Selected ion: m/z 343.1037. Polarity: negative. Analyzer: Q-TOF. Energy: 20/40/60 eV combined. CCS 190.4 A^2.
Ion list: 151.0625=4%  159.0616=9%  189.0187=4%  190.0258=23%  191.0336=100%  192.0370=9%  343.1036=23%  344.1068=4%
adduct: [M-H]-
formula: C17H17FN4OS
smiles: Cc1sc(C(=O)NCc2nnc(C)n2C)cc1-c1ccc(F)cc1
name: N-[(4,5-dimethyl-4H-1,2,4-triazol-3-yl)methyl]-4-(4-fluorophenyl)-5-methylthiophene-2-carboxamide
